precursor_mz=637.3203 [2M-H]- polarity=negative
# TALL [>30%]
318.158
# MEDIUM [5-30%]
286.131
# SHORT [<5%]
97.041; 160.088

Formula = C15H21N5O3
Precursor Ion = C30H41N10O6-
Groups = amide; methoxy; imidazole; pyrazole
Smiles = COCCn1ncc2c1C(NC(=O)c1cn(C)c(=O)[nH]1)CCC2
Instrument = Bruker timsTOF Pro 2
Collision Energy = 40 eV
Ccs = 241.1
